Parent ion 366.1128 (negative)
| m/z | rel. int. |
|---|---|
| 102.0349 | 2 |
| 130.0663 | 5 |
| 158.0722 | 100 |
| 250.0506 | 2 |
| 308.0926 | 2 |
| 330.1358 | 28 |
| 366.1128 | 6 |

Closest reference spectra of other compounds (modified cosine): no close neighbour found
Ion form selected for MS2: [M+Cl]-
Neutral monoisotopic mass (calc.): 331.1433
What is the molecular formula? C19H17N5O
What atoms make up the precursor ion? C19H17ClN5O-
Which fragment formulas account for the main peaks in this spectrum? 330.1358 C19H16N5O-, 158.0722 C9H8N3-, 130.0663 C9H8N-
Losses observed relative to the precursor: ClH (hydrogen chloride) to 330.1358
Proposed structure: Cc1cc(-c2ccncc2)nn1CCNC(=O)c1cccc(C#N)c1
Instrument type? Orbitrap ID-X, MSn scans merged into one pseudo-MS2
Energy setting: merged NCE 15/20/40/60
